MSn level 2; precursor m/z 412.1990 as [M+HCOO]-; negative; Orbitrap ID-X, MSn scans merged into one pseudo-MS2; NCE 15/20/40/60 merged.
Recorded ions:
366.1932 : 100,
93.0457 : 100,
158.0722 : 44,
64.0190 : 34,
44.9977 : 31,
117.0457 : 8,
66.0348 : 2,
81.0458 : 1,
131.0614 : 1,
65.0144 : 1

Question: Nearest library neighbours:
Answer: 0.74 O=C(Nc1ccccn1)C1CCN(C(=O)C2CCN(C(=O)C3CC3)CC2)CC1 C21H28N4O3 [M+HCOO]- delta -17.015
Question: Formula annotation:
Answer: C20H25N5O2
Question: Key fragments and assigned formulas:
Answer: 366.1932 C20H24N5O2-; 158.0722 C9H8N3-; 93.0457 C5H5N2-; 64.0190 C4H2N-
Question: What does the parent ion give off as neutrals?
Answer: CH2O2 (formic acid from the adduct) to 366.1932
Question: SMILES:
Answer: Cc1c(C(=O)NC2CCN(C(=O)C3CC3)CC2C)cnn1-c1ccncc1
